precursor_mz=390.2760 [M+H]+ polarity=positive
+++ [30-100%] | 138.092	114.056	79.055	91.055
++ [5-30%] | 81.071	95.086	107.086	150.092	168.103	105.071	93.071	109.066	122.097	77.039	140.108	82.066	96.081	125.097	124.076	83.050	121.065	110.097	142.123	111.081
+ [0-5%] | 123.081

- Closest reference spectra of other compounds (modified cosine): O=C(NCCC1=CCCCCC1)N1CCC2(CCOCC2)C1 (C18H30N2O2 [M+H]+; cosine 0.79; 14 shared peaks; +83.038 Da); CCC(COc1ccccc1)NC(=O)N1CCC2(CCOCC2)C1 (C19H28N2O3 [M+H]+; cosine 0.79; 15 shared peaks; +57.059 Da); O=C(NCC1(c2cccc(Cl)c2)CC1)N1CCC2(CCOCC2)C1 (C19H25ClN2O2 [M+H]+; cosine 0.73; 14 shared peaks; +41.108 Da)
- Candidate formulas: C22H35N3O3 (+2.3 ppm), C21H40ClNO3 (-2.4 ppm), C17H33F2N7O (-7.0 ppm), C27H35NO (-8.1 ppm); 22 CHNOPSFCl formulas within 10 ppm
- Elemental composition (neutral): C22H35N3O3
- Any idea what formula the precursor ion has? C22H36N3O3+
- Exercise: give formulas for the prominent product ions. 138.092 C8H12NO+, 91.055 C7H7+, 79.055 C6H7+
- Translate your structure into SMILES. CC(C)Oc1ccc(C(CNC(=O)N2CCC3(CCCOC3)C2)N(C)C)cc1
- Name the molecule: N-[2-(dimethylamino)-2-[4-(propan-2-yloxy)phenyl]ethyl]-7-oxa-2-azaspiro[4.5]decane-2-carboxamide
- MS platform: Bruker timsTOF Pro 2
- CE: 60 eV
- Collision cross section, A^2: 209.8
